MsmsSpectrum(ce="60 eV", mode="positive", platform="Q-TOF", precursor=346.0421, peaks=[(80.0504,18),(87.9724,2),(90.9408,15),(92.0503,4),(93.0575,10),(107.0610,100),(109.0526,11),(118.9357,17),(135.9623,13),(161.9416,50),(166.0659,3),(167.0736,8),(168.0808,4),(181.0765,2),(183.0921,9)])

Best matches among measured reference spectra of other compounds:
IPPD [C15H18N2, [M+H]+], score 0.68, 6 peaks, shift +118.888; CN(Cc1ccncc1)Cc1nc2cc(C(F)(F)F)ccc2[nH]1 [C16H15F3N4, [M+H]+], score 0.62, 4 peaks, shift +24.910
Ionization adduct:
[M+H]+
Which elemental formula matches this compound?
C16H12ClN3O2S
What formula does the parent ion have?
C16H13ClN3O2S+
What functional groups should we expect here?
amide, aniline nitrogen, benzene ring, aryl chloride
Identify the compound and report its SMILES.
O=C(Nc1ccc(Nc2ccccc2)cc1)c1snc(O)c1Cl
